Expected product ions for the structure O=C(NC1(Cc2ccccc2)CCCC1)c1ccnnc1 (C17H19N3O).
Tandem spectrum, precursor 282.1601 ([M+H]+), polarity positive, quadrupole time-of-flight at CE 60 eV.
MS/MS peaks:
79.030 (219) [C4H3N2+] 81.045 (999) [C4H5N2+] 84.081 (50) [C5H10N+] 91.055 (100) [C7H7+] 96.056 (72) [C4H6N3+] 97.040 (79) 107.024 (157) [C5H3N2O+] 124.051 (382) [C5H6N3O+]
